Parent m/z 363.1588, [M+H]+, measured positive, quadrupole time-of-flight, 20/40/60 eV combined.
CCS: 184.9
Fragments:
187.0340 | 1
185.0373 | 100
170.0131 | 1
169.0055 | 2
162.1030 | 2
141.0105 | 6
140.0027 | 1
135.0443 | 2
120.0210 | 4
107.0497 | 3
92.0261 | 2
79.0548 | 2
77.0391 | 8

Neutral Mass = 362.1510
Precursor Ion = C18H24ClN4O2+
Fragments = 185.0373 C9H10ClO2+, 141.0105 C7H6ClO+, 77.0391 C6H5+
Diagnostic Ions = 107.0497 = hydroxybenzyl, 77.0391 = phenyl
Formula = C18H23ClN4O2
Rdbe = 9
Groups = methoxy, secondary amine, aniline nitrogen, benzene ring, piperidine, pyrimidine, aryl chloride
Smiles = COc1cc(CNC2CCN(c3ncccn3)CC2)cc(Cl)c1OC
